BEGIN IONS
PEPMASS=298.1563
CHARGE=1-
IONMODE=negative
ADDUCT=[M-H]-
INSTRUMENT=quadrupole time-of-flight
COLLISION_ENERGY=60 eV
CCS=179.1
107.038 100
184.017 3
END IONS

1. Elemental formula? C17H21N3O2
2. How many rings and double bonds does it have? 9
3. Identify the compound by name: N-[2-(dimethylamino)-1-phenylethyl]-6-methyl-2-oxo-1,2-dihydropyridine-3-carboxamide
4. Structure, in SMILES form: Cc1ccc(C(=O)NC(CN(C)C)c2ccccc2)c(=O)[nH]1
